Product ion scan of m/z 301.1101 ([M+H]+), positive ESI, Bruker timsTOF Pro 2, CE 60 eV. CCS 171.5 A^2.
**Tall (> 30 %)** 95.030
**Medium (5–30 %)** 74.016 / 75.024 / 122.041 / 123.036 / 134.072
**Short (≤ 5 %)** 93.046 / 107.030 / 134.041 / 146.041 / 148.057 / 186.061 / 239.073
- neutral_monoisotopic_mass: 300.1023
- Formula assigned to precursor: C15H14FN4O2+
- Main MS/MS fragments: 95.030 C6H4F+
- Label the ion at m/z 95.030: C6H4F+
- Interpret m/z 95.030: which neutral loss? C9H10N4O2
- What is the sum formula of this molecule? C15H13FN4O2
- Ring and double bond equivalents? 11
- Substructures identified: carboxylic acid; benzene ring; pyrazole; aryl fluoride
- Structure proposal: Cc1nn(C)cc1-c1nn(-c2ccc(F)cc2)cc1C(=O)O
